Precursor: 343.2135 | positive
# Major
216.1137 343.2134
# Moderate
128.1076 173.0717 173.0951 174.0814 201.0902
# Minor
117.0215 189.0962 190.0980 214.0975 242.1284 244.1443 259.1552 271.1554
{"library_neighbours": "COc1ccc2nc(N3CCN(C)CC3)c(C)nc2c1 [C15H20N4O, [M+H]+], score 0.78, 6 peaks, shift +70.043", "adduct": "[M+H]+", "candidate_formulas": "C16H27FN4O3 (-1.4 ppm), C19H26N4O2 (+1.9 ppm), C14H27ClN8 (+4.4 ppm); 35 CHNOPSFCl formulas within 10 ppm", "formula": "C19H26N4O2", "fragments": "216.1137 C12H14N3O+, 174.0814 C10H10N2O+, 173.0717 C10H9N2O+", "smiles": "COc1ccc2nc(N3CCN(C4CCOCC4)CC3)c(C)nc2c1", "instrument": "Bruker timsTOF Pro 2", "collision_energy": "stepped 20/40/60 eV", "ccs": "183.9"}
